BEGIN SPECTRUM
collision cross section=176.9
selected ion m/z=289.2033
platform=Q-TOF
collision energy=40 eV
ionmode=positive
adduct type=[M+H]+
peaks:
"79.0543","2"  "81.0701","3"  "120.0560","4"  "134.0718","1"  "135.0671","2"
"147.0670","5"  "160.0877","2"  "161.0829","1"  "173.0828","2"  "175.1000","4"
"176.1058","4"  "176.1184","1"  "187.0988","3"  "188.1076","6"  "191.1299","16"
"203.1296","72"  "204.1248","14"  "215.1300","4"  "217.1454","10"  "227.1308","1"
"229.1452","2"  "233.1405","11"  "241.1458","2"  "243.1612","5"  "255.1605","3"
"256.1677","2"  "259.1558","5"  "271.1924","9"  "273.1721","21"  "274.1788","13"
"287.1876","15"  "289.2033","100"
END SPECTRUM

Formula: C16H24N4O
Smiles: c1cnc(N2CCC(CO)CC2)c2cc(C(C)(C)C)nn12
